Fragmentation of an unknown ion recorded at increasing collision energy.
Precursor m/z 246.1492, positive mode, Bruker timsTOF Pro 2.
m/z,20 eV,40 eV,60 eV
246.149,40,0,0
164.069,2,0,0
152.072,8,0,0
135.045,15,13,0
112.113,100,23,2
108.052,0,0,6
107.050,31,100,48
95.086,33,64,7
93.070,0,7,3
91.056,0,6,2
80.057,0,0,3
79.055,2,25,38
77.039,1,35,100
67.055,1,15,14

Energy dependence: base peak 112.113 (C7H14N+) at low CE -> 77.039 (C6H5+) at high CE.
Give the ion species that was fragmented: [M+H-H2O]+. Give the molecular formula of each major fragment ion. 135.045 C8H7O2+, 112.113 C7H14N+, 107.050 C7H7O+, 95.086 C7H11+, 79.055 C6H7+, 77.039 C6H5+, 67.055 C5H7+. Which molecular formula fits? C15H21NO3. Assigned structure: O=C(Cc1ccccc1O)NCC1(O)CCCCC1.
